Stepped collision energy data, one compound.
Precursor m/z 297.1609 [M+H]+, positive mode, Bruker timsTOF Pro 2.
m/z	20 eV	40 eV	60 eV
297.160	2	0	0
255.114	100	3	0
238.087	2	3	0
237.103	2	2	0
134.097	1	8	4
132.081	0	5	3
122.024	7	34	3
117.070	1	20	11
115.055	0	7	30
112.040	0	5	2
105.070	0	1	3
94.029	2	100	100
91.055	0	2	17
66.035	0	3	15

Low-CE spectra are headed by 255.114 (C15H15N2O2+); high-CE spectra are headed by 94.029 (C5H4NO+).
- Fragment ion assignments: 255.114 C15H15N2O2+; 122.024 C6H4NO2+; 117.070 C9H9+; 115.055 C9H7+; 94.029 C5H4NO+; 91.055 C7H7+; 66.035 C4H4N+
- Give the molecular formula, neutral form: C18H20N2O2
- Connectivity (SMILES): CC(C)Oc1cccc(C(=O)N2CCc3ccccc3C2)n1
